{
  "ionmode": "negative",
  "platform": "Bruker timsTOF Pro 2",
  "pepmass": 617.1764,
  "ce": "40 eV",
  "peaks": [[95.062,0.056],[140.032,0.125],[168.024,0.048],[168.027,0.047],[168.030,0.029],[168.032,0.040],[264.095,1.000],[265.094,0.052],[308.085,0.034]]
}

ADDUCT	[2M-H]-
FORMULA	C14H13F2N3O3
RDBE	9
SMILES	Cc1cc(C(=O)NC(C(=O)O)c2ccc(F)c(F)c2)n(C)n1
